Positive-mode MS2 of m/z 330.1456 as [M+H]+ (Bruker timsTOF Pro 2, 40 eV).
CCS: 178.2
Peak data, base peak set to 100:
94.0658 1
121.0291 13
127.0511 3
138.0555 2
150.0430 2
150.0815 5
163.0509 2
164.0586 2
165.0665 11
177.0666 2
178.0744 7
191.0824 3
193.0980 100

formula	C17H19N3O4
smiles	COc1cnc(C2(NC(=O)c3ccccc3O)CCCC2)[nH]c1=O
